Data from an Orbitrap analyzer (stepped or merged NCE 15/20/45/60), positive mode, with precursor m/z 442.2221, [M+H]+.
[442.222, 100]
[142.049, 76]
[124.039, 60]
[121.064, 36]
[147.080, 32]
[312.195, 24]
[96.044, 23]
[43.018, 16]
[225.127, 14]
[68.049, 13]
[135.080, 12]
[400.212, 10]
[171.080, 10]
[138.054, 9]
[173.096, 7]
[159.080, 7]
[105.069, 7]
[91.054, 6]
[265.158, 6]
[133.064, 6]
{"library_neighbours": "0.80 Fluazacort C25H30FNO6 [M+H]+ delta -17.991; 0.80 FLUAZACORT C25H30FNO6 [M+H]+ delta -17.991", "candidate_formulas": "C17H32F5NO6 (-0.4 ppm), C25H31NO6 (-0.7 ppm), C18H31N7O4S (-2.3 ppm); 53 CHNOPSFCl formulas within 5 ppm", "formula": "C25H31NO6", "rdbe": "11", "class": "Steroids and steroid derivatives / Pregnane steroids", "smiles": "CC(=O)OCC(=O)C12N=C(C)OC1CC1C3CCC4=CC(=O)C=CC4(C)C3C(O)CC12C", "name": "Deflazacort"}
